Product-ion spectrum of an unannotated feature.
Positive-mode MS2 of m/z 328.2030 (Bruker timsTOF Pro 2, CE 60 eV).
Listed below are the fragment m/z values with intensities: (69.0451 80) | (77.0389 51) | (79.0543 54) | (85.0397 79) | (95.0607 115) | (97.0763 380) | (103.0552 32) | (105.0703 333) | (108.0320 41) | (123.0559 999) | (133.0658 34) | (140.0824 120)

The [M+H]+ assignment implies a neutral mass of 328.2030 - 1.0073 = 327.1957 Da.
Of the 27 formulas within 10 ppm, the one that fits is C19H25N3O2 (+3.2 ppm, RDBE 9).
My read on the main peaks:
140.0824 C6H10N3O+, loss of C13H16O
133.0658 C9H9O+, loss of C10H17N3O
123.0559 C6H7N2O+, loss of C13H19NO
105.0703 C8H9+, loss of C11H17N3O2
103.0552 C8H7+, loss of C11H19N3O2
97.0763 C5H9N2+, loss of C14H17NO2
95.0607 C5H7N2+, loss of C14H19NO2
79.0543 C6H7+, loss of C13H19N3O2
77.0389 C6H5+, loss of C13H21N3O2; phenyl
Fragment-to-structure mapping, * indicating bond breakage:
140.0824 *NC(=O)c1cnn(*)c1CC
133.0658 *C1COc2ccc(C)cc21
123.0559 *C(=O)c1cnn(*)c1CC
97.0763 *c1cnn(*)c1CC
Structure: CCc1c(C(=O)NC2COc3ccc(C)cc32)cnn1CC(C)C (C19H25N3O2).
